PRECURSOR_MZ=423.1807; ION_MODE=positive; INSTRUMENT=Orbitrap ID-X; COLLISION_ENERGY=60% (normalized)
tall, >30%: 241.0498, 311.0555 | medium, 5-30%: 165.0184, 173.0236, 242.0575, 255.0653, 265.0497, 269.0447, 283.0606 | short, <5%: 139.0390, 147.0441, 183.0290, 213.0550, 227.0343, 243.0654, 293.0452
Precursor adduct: [M+H]+. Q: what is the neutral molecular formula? C25H26O6. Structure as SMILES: O=c1c(CC=C(C)C)c(-c2ccc(O)cc2O)oc2c(CC=C(C)C)c(O)cc(O)c12. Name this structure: Mulberrin.
